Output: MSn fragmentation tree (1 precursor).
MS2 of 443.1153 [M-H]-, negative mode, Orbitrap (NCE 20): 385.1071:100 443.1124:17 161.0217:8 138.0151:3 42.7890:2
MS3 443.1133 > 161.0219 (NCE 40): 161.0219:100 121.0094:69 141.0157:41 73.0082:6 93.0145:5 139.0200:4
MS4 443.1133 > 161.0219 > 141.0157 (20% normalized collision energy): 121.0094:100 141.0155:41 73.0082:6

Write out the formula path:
C21H22F3O5S- -(C14H18O4S)-> C7H4F3O- -(FH)-> C7H3F2O-
1. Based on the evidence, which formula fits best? C21H23F3O5S
2. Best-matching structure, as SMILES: CCOC(COc1ccc(C(F)(F)F)cc1)CSc1ccc(OCC(=O)O)c(C)c1
3. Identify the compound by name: Seladelpar
